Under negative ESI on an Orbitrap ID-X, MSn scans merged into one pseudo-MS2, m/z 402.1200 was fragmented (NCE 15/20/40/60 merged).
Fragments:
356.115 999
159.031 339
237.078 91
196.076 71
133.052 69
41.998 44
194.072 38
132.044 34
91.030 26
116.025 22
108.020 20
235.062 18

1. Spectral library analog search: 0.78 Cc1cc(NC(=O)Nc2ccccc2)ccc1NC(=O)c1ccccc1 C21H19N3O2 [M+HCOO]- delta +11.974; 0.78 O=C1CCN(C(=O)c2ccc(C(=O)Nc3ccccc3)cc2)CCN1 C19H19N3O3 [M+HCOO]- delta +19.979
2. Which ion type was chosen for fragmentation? [M+HCOO]-
3. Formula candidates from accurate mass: C12H19N7O4S (-0.4 ppm), C12H25ClN3O5P (-0.7 ppm), C12H16F5N5O2 (-1.7 ppm), C20H15N5O2 (-2.2 ppm), C12H17ClFN9O (-3.0 ppm); 36 CHNOPSFCl formulas within 5 ppm
4. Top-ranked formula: C20H15N5O2
5. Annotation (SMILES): O=C(Nc1ccccc1)c1cccc(C(=O)Nc2ccc3nncn3c2)c1
